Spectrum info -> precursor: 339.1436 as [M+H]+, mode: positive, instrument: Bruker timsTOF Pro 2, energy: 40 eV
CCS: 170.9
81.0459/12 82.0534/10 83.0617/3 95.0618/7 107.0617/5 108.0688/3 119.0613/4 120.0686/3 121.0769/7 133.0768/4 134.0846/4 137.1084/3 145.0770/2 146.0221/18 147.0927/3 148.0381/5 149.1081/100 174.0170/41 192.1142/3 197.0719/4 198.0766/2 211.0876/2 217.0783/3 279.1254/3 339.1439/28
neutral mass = 338.1354
formula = C16H17F3N4O
groups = amide, pyridine, piperidine, imidazole, trifluoromethyl
smiles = O=C(c1ccncc1C(F)(F)F)N1CCC(Cc2ncc[nH]2)CC1
